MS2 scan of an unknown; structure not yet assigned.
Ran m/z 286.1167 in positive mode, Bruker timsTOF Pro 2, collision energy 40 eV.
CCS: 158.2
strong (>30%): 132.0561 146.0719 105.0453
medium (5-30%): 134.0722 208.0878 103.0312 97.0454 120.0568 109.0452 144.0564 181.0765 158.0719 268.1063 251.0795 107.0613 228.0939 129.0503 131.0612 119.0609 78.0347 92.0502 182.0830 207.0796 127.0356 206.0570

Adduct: [M+H]+
Formula: C13H14F3N3O
Smiles: N#Cc1cccnc1N1CCCC(O)(C(F)(F)F)CC1
Name: 2-[4-hydroxy-4-(trifluoromethyl)azepan-1-yl]pyridine-3-carbonitrile
